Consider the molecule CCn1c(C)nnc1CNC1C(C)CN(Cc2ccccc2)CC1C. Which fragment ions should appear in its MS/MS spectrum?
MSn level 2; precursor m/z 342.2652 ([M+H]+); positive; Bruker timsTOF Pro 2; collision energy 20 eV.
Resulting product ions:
342.2656:999[C20H32N5+] 231.1861:584[C15H23N2+] 202.1591:229[C14H20N+] 160.1127:249[C11H14N+] 112.0873:90[C5H10N3+]
CCS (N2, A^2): 184.1
